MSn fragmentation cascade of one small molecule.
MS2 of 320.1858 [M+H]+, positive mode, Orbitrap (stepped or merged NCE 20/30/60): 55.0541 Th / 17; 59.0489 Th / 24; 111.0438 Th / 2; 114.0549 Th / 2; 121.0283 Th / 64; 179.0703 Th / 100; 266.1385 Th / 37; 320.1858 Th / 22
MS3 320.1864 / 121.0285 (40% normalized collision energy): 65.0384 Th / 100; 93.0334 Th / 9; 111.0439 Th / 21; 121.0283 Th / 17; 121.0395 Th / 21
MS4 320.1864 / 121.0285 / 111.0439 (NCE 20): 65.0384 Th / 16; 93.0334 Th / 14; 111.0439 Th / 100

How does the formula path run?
C18H26NO4+, minus C11H21NO2 gives C7H5O2+
Molecular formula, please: C18H25NO4. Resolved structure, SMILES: COCCOc1ccc(C(=O)N2CCC(OCC3CC3)C2)cc1.
